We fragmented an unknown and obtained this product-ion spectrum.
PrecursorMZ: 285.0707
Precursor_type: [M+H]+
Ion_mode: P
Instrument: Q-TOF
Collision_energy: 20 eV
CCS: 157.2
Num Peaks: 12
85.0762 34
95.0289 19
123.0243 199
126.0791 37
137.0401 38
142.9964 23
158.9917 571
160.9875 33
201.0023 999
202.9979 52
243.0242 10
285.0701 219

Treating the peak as [M+H]+ leaves a neutral of 285.0707 - 1.0073 = 284.0634 Da.
Formula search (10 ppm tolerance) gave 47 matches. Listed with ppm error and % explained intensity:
C12H13FN2O3S +1.2 ppm, 97%
C7H14ClFN6OS +4.2 ppm, 86%
C15H12N2O2S +5.2 ppm, 96%
C7H16N4O4S2 +7.5 ppm, 96%
In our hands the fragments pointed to C12H13FN2O3S: +1.2 ppm, RDBE 7.
Reading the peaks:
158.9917 C6H4FO2S+, loss of C6H10N2O
126.0791 C6H10N2O+, loss of C6H4FO2S
85.0762 C4H9N2+, loss of C8H5FO3S
Our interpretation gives 5-[(2-fluorobenzenesulfonyl)methyl]-3-(propan-2-yl)-1,2,4-oxadiazole (C12H13FN2O3S): CC(C)c1noc(CS(=O)(=O)c2ccccc2F)n1
